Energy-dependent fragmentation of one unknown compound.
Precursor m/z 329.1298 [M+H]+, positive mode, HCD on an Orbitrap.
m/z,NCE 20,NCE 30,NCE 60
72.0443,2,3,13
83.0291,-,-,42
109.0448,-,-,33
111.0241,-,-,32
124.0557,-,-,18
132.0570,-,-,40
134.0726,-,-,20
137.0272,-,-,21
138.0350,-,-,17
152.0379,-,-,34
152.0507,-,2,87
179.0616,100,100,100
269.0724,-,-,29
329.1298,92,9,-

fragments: 269.0724 C15H10FN2O2+; 179.0616 C9H8FN2O+; 152.0379 C7H5FN2O+; 138.0350 C7H5FNO+; 137.0272 C7H4FNO+; 134.0726 C9H10O+; 132.0570 C9H8O+; 109.0448 C7H6F+
formula: C18H17FN2O3
smiles: COc1ccc(C2CN(c3nc4ccc(F)cc4o3)CCO2)cc1
